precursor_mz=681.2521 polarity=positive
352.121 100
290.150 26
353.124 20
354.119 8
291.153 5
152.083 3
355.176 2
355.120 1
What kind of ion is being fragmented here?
[2M+Na]+
Composition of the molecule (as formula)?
C16H19N5OS
Formula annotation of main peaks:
352.121 C16H19N5NaOS+
Which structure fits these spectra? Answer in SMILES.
c1ccc(-c2nnc(SCN3CCCCC3=O)n2CC=C)cn1
Instrument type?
Bruker timsTOF Pro 2
Which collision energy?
40 eV
Collision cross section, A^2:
256.7
